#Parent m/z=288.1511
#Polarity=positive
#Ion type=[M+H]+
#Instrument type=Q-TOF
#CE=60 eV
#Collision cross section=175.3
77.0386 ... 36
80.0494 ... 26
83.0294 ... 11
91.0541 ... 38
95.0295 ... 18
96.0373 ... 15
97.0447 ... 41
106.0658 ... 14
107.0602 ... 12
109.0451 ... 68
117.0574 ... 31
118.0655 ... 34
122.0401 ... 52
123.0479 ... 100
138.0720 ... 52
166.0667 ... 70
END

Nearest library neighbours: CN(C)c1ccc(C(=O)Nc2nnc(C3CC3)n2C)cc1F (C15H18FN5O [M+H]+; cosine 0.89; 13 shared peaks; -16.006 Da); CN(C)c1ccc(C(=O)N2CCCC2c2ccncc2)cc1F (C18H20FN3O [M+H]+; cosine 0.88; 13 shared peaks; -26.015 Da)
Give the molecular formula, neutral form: C16H18FN3O
Precursor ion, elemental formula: C16H19FN3O+
MS2 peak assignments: 166.0667 C9H9FNO+, 123.0479 C7H6FN+, 109.0451 C7H6F+
Functional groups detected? amide, aniline nitrogen, benzene ring, pyridine, aryl fluoride
Elucidated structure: CC(NC(=O)c1ccc(N(C)C)c(F)c1)c1ccncc1
